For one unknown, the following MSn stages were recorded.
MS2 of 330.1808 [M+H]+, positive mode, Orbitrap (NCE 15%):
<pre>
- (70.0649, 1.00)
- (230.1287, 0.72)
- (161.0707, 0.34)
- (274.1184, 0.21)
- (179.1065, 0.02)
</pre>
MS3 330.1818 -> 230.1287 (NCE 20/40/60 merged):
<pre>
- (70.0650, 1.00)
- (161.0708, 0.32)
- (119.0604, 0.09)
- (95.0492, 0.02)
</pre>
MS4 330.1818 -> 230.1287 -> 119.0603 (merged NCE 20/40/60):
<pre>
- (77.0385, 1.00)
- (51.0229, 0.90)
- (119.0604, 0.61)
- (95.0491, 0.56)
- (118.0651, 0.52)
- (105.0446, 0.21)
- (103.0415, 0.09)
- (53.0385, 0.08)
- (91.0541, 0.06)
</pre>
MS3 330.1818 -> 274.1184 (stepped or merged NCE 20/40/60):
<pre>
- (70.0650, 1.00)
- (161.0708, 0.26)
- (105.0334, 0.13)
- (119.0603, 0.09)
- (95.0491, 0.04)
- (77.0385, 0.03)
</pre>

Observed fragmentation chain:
C18H24N3O3+ -(C5H8O2)-> C13H16N3O+ -(C6H9NO)-> C7H7N2+
C18H24N3O3+ -(C4H8)-> C14H16N3O3+
Q: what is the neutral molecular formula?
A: C18H23N3O3
Q: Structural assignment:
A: CC(C)(C)OC(=O)N1CCCC1Cc1nnc(-c2ccccc2)o1
